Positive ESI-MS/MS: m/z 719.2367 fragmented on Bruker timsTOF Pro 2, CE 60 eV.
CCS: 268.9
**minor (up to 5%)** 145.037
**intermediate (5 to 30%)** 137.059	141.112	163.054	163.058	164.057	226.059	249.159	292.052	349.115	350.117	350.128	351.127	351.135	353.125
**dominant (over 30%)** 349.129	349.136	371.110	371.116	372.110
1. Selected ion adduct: [2M+Na]+
2. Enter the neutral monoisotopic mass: 348.1241
3. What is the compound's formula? C18H21ClN2O3
4. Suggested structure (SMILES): c1c(NC(=O)c2c(C)oc(C)c2C)ccc(C(=O)NCCC)c1Cl
